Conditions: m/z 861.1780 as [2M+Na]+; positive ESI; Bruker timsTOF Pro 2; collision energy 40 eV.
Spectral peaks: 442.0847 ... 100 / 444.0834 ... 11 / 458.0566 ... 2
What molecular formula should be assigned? C22H17N3O4S.
